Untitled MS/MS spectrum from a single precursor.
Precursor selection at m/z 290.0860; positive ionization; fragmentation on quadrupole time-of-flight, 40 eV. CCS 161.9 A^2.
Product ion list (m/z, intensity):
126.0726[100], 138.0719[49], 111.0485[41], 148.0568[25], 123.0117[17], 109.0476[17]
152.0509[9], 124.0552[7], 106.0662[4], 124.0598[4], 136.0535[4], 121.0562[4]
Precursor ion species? [M+H]+. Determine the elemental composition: C12H16FNO4S. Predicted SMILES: COCCS(=O)(=O)CC(=O)Nc1cc(F)ccc1C.
